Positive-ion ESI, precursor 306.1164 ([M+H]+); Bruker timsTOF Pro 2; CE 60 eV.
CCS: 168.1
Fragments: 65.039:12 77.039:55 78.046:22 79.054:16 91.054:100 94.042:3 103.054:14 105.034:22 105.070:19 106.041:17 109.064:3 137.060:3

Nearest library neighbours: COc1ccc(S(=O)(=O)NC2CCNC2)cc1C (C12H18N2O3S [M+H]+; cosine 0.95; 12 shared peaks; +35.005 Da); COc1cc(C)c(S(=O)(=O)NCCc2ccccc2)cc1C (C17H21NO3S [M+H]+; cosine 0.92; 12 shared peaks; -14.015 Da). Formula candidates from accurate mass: C9H19N7OS2 (-0.4 ppm), C16H19NO3S (+1.8 ppm), C13H18ClF2N3O (-5.0 ppm), C12H19NO8 (-6.4 ppm), C9H16FN7O2S (+6.9 ppm); 37 CHNOPSFCl formulas within 10 ppm. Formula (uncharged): C16H19NO3S. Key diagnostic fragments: 91.054 = benzyl/tropylium; 77.039 = phenyl. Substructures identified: methoxy; sulfonamide; benzene ring. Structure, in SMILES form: COc1ccc(S(=O)(=O)NCCc2ccccc2)cc1C.
